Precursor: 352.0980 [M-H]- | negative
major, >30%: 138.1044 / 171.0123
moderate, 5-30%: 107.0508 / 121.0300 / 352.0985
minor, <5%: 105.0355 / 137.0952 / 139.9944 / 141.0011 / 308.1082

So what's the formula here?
C15H19N3O5S
Loss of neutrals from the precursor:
CO2 (carbon dioxide) to 308.1082
Structural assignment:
CCCCc1cc(NS(=O)(=O)c2ccc(OC)c(C(=O)O)c2)[nH]n1
Any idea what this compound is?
5-[(3-butyl-1H-pyrazol-5-yl)sulfamoyl]-2-methoxybenzoic acid
Instrument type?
Bruker timsTOF Pro 2
Energy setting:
20/40/60 eV combined
CCS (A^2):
184.5
